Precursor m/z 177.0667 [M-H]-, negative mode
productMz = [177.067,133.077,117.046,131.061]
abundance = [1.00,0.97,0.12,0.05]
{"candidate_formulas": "C9H10N2O2 (-1.4 ppm), C4H11ClN6 (+3.4 ppm)", "formula": "C9H10N2O2", "fragments": "133.077 C8H9N2-; 131.061 C8H7N2-; 117.046 C7H5N2-", "smiles": "O=C(O)C1CCc2ncncc2C1", "name": "5,6,7,8-tetrahydroquinazoline-6-carboxylic acid", "instrument": "Orbitrap ID-X", "collision_energy": "NCE 20%"}
